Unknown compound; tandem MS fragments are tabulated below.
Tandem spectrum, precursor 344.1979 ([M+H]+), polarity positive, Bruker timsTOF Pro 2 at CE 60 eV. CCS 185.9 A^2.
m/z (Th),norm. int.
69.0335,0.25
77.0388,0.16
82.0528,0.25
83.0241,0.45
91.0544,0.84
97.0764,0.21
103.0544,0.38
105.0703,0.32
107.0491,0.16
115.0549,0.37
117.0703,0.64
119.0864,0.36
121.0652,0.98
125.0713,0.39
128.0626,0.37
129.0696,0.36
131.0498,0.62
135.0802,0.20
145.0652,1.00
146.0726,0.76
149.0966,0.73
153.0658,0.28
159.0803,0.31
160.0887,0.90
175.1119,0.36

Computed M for [M+H]+: 344.1979 - 1.0073 = 343.1906
A 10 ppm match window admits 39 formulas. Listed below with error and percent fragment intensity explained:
C12H25N9OS +1.0 ppm, 100%
C19H25N3O3 +3.0 ppm, 100%
C13H26N7O2P +6.0 ppm, 100%
C12H22FN9O2 +7.5 ppm, 100%
C14H23F2N7O -7.6 ppm, 100%
Candidate C19H25N3O3 preferred (+3.0 ppm, RDBE 9); candidates such as C12H25N9OS achieve the same coverage only with more heteroatom kinds.
Candidate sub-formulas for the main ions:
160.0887 C9H10N3+, loss of C10H16O3
146.0726 C8H8N3+, loss of C11H18O3
145.0652 C10H9O+, loss of C9H17N3O2
121.0652 C8H9O+, loss of C11H17N3O2
91.0544 C7H7+, loss of C12H19N3O3; benzyl/tropylium
These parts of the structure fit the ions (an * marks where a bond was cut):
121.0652 *Cc1cc(OC)ccc1*
Answer: C19H25N3O3, COc1ccc2c(c1)CC(C)N(C(=O)CCCc1nc(C)no1)C2C
